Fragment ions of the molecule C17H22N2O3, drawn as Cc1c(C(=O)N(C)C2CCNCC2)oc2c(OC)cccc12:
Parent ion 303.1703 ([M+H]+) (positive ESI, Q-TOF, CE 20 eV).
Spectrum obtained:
**tall, above 30% of base peak** 84.0819	220.0978	303.1713
**medium, 5-30%** 189.0554
Collision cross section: 178.6
